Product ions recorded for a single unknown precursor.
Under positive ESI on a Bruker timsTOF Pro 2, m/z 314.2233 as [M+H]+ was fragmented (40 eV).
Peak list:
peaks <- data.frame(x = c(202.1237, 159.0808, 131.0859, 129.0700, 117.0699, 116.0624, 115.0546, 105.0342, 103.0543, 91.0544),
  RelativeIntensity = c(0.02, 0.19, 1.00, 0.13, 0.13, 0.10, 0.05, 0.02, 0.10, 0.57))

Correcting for [M+H]+, the parent compound comes out at 314.2233 - 1.0073 = 313.2160 Da.
11 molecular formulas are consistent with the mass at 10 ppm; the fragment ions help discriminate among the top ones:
C19H27N3O +2.0 ppm, 100%
C9H25F2N9O +3.2 ppm, 58%
C9H28FN9S -3.9 ppm, 44%
C12H24FN9 +6.9 ppm, 82%
In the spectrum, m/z 105.0342 is attributed to C7H5O+ from C19H27N3O, which C12H24FN9 cannot reproduce.
We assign C19H27N3O, which fits the MS/MS peaks best (+2.0 ppm; RDBE = 8).
Candidate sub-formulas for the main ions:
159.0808 C11H11O+, loss of C8H17N3
131.0859 C10H11+, loss of C9H17N3O
129.0700 C10H9+, loss of C9H19N3O
117.0699 C9H9+, loss of C10H19N3O
116.0624 C9H8+, loss of C10H20N3O
115.0546 C9H7+, loss of C10H21N3O
103.0543 C8H7+, loss of C11H21N3O
91.0544 C7H7+, loss of C12H21N3O; benzyl/tropylium
Candidate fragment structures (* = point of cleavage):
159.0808 *C(=O)C1(Cc2ccccc2)CC1
131.0859 *C1(Cc2ccccc2)CC1
129.0700 *C1(Cc2ccccc2)CC1
91.0544 *Cc1ccccc1
The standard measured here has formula C19H27N3O and structure O=C(N1CCN(C2CCNC2)CC1)C1(Cc2ccccc2)CC1.
